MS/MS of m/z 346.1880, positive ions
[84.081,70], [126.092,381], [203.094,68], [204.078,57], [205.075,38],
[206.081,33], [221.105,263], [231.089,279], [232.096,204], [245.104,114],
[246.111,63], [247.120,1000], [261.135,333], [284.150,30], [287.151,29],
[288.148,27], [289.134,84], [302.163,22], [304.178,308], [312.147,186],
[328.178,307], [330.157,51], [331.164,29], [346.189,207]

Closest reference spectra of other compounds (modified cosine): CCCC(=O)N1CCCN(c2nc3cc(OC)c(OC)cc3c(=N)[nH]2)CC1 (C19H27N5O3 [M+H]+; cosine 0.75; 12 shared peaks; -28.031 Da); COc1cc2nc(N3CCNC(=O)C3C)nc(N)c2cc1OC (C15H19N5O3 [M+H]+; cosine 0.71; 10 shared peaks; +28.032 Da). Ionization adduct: [M+H]+. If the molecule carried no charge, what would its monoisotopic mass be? 345.1801. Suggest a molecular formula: C17H23N5O3. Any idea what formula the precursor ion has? C17H24N5O3+. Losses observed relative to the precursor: H2O (water) to 328.178, C2H2O (ketene) to 304.178. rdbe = 9. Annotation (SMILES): COc1cc2nc(N3CCN(C(C)=O)CC3C)nc(N)c2cc1OC. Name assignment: 1-[(3R)-4-(4-amino-6,7-dimethoxyquinazolin-2-yl)-3-methylpiperazin-1-yl]ethan-1-one. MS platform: Bruker timsTOF Pro 2. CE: 40 eV. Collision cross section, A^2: 187.8.
